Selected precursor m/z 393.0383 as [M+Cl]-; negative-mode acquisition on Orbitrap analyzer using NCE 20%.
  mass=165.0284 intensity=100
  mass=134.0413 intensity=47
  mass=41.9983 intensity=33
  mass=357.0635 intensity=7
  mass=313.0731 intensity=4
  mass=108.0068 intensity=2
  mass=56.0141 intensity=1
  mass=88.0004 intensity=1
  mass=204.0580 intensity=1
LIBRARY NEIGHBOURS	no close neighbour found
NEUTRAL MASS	358.0689
CANDIDATE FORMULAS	C14H10F4N4O3 (0.0 ppm), C13H15ClN4O6 (+2.5 ppm), C11H16F6O4S (+4.3 ppm); 73 CHNOPSFCl formulas within 5 ppm
FORMULA	C14H10F4N4O3
DIAGNOSTIC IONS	41.9983 = cyanate
SMILES	O=c1onc(Cc2ccc(F)cc2)n1Cc1nc(CC(F)(F)F)no1
